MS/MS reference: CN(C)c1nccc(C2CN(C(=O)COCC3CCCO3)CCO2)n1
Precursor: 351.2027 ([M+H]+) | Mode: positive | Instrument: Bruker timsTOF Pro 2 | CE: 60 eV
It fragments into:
        mz   Relative
    67.055       0.17
    72.045       0.09
    85.066       0.25
    97.077       0.17
   107.061       0.12
   122.072       0.24
   124.087       0.24
   135.079       0.10
   136.088       0.20
   138.103       0.55
   148.087       0.29
   150.103       1.00
   152.082       0.27
   164.083       0.14
   166.098       0.47
   177.114       0.13
